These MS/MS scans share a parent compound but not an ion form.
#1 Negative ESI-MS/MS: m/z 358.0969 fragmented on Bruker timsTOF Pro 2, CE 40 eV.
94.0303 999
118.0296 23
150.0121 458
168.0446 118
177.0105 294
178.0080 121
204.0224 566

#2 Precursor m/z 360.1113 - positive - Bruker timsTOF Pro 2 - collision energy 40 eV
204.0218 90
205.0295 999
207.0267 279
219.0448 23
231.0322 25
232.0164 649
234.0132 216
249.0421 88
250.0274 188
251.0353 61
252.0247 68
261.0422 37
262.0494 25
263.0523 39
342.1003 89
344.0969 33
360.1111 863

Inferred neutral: 359.1042 from 358.0969 as [M-H]-, 359.1040 from 360.1113 as [M+H]+
Question: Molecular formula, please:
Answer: C18H18ClN3O3
Question: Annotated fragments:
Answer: from the [M+H]+ precursor, 342.1003 C18H17ClN3O2+; 250.0274 C12H9ClNO3+; 249.0421 C12H10ClN2O2+; 232.0164 C12H7ClNO2+; 204.0218 C11H7ClNO+
Question: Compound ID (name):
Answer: 3-chloro-N-{[(2R)-6-oxopiperidin-2-yl]methyl}-4-(pyridin-4-yloxy)benzamide
Question: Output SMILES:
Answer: O=C1CCCC(CNC(=O)c2ccc(Oc3ccncc3)c(Cl)c2)N1
